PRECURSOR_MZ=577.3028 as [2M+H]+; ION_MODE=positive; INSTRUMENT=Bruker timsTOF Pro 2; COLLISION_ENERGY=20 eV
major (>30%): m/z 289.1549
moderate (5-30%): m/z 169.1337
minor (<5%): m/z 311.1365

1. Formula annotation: C16H20N2O3
2. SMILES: CC1C(=O)N(C)CCN1C(=O)c1ccccc1OC1CC1
